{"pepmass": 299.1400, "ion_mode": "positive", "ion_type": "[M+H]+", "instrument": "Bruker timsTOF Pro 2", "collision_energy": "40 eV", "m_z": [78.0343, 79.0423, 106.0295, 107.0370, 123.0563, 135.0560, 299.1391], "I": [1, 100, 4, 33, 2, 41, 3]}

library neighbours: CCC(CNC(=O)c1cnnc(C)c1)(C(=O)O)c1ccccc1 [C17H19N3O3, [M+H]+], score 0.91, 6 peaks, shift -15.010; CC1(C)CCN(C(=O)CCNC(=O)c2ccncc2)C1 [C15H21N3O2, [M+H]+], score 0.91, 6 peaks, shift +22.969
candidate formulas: C10H18N8OS (+1.0 ppm), C17H18N2O3 (+3.3 ppm), C12H19ClN6O (+6.2 ppm), C13H24ClFO4 (-6.7 ppm), C12H24F2N2S2 (-7.3 ppm); 32 CHNOPSFCl formulas within 10 ppm
formula: C17H18N2O3
fragments: 135.0560 C7H7N2O+; 107.0370 C6H5NO+; 106.0295 C6H4NO+; 79.0423 C5H5N+
rdbe: 10
smiles: COC(=O)C(C)(CNC(=O)c1ccncc1)c1ccccc1
